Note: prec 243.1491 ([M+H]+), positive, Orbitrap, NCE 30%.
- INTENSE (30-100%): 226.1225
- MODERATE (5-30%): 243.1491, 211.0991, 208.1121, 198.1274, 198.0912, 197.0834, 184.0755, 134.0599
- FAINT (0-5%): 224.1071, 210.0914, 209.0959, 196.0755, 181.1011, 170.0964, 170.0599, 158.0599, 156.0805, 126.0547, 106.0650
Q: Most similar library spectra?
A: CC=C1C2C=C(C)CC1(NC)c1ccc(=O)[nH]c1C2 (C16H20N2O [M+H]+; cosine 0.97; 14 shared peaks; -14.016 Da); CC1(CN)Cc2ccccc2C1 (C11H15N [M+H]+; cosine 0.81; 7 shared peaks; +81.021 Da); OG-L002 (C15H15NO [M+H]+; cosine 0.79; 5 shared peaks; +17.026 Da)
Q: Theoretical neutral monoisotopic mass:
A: 242.1419
Q: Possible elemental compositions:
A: C15H18N2O (-0.4 ppm), C7H20ClFN6 (-1.6 ppm)
Q: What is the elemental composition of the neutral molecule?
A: C15H18N2O
Q: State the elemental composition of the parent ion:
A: C15H19N2O+
Q: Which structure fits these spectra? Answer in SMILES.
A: CC=C1C2C=C(C)CC1(N)c1ccc(=O)[nH]c1C2
Q: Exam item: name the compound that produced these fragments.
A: Huperzine A
Q: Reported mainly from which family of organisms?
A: Lycopodiaceae
